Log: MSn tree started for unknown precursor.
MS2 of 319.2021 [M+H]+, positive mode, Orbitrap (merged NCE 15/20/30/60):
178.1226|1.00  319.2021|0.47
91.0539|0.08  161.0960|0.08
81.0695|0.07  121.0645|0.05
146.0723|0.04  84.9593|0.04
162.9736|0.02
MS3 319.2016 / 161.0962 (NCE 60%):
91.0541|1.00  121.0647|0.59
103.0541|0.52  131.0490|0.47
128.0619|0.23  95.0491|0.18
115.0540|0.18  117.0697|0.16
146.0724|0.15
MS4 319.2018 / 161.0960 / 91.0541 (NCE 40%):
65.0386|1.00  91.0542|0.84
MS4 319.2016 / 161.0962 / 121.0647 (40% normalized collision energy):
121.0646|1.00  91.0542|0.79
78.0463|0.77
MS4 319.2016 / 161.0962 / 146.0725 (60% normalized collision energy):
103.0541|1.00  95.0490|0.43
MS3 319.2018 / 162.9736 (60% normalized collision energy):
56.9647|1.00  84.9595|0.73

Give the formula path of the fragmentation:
C18H27N2O3+, minus C7H14N2O2 gives C11H13O+, minus C4H6O gives C7H7+
C18H27N2O3+, minus C7H14N2O2 gives C11H13O+, minus C3H4 gives C8H9O+
C18H27N2O3+, minus C7H14N2O2 gives C11H13O+, minus CH3 gives C10H10O+
What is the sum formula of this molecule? C18H26N2O3. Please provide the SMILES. C1(NC(=O)N2CCC(c3ccccc3OC)C2)CCC(O)CC1.
